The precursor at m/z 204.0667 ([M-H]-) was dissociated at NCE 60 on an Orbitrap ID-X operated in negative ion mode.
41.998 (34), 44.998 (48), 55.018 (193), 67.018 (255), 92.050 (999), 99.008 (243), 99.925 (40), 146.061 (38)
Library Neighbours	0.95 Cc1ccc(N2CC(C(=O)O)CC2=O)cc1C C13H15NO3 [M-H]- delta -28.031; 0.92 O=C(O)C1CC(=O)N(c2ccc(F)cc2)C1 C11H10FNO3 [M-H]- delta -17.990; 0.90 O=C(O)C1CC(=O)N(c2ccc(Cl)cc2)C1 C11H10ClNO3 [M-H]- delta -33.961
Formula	C11H11NO3
Fragments	99.008 C4H3O3-, 92.050 C6H6N-, 67.018 C4H3O-
Smiles	O=C(O)C1CC(=O)N(c2ccccc2)C1
Name	5-oxo-1-phenylpyrrolidine-3-carboxylic acid
